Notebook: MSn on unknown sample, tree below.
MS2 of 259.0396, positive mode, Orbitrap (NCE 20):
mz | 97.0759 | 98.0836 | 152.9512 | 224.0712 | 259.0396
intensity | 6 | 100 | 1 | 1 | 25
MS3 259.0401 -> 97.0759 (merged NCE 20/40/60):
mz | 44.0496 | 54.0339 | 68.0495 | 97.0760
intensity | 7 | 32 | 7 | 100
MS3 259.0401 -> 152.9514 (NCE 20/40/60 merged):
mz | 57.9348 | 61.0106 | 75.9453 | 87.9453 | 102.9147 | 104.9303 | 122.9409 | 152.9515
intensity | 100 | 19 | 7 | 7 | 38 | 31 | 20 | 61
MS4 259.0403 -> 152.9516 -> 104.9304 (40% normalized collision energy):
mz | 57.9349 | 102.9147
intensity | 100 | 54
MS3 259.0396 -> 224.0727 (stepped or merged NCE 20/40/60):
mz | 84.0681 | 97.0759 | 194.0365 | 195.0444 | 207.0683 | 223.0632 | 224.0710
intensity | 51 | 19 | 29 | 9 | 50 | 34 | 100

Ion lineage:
C11H13Cl2N2O+ -(C6H4Cl2O)-> C5H9N2+
C11H13Cl2N2O+ -(Cl)-> C11H13ClN2O+
Which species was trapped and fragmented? [M+H]+
Which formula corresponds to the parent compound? C11H12Cl2N2O
Compound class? Halobenzenes
Known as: Lofexidine
Which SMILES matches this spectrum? CC(Oc1c(Cl)cccc1Cl)C1=NCCN1
